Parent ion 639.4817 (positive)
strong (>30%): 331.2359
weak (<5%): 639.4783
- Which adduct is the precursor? [2M+Na]+
- Exact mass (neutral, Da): 308.2464
- From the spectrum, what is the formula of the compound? C18H32N2O2
- Top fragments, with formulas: 331.2359 C18H32N2NaO2+
- Which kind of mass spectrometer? Bruker timsTOF Pro 2
- Energy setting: stepped 20/40/60 eV
- CCS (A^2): 260.0
